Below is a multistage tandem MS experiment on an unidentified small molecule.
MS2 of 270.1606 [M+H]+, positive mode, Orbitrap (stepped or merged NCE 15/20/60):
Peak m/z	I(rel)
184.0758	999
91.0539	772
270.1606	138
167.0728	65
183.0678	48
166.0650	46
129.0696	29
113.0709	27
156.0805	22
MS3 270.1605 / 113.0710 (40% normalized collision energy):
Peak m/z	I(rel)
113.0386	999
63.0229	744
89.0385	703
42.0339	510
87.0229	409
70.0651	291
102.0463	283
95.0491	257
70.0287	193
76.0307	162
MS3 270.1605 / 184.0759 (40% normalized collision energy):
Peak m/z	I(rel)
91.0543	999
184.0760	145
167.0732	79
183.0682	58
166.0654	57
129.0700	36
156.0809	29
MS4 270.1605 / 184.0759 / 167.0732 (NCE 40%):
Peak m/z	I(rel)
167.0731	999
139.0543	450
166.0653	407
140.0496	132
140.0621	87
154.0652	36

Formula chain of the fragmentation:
C16H20N3O+, minus C11H11N gives C5H9N2O+
C16H20N3O+, minus C4H10N2 gives C12H10NO+, minus HO gives C12H9N+
Formula: C16H19N3O
Smiles: c1(C(=O)N2CCNCC2)cccn1Cc1ccccc1
